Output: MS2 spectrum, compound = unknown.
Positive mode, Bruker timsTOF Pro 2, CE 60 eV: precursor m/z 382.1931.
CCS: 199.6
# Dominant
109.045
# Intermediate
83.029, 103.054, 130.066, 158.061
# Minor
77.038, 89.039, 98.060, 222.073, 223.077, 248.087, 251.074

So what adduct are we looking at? [M+H]+. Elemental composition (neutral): C22H24FN3O2. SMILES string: c1c(C)ccc2cc(C(=O)NCC3CN(Cc4ccc(F)cc4)CCO3)[nH]c12.
